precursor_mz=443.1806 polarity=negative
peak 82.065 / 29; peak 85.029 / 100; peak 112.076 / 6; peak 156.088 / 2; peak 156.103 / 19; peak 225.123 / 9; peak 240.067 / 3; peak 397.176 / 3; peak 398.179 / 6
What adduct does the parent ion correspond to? [M+HCOO]-
Monoisotopic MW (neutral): 398.1817
Which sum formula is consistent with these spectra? C20H25F3N2O3
RDB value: 8
Identify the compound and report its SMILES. CC1CN(C(=O)NC2CC(c3cccc(C(F)(F)F)c3)C2)CC2(CCOC2)O1
Instrument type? Bruker timsTOF Pro 2
CE: 40 eV
Collision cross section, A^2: 219.9
